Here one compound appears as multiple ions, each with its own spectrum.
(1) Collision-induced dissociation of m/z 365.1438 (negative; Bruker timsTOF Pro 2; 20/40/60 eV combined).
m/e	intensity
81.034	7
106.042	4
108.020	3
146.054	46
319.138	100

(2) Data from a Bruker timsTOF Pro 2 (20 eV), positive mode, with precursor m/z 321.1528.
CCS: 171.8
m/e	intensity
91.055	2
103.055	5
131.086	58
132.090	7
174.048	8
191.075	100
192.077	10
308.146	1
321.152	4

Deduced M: 320.1456 from 365.1438 as [M+HCOO]-, 320.1455 from 321.1528 as [M+H]+.
{"formula": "C16H18F2N4O", "fragments": "from the [M+H]+ precursor, 191.075 C6H9F2N4O+, 174.048 C6H6F2N3O+, 103.055 C8H7+", "smiles": "O=C(Nc1cnn(CC(F)F)c1)NC1(c2ccccc2)CCC1"}
